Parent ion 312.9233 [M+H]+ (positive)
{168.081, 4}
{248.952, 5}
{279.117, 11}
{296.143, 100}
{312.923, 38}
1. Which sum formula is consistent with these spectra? C7H6ClIN2O2
2. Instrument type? Orbitrap ID-X
3. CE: NCE 20
